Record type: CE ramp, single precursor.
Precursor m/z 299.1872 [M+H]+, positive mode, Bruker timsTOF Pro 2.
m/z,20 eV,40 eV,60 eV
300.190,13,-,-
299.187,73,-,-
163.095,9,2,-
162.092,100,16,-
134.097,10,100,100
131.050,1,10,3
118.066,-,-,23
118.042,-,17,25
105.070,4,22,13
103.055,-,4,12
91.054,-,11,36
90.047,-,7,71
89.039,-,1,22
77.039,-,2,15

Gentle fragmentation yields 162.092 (C10H12NO+) as the main ion, while stronger fragmentation makes 134.097 (C9H12N+) the main ion.
Can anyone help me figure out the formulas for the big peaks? 162.092 C10H12NO+, 134.097 C9H12N+, 118.066 C8H8N+, 118.042 C6H4N3+, 103.055 C8H7+, 91.054 C7H7+, 90.047 C7H6+, 89.039 C7H5+
Identify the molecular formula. C17H22N4O
Structure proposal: CCN(Cc1ccc(C(=O)N(C)C)cc1)c1nccc(C)n1
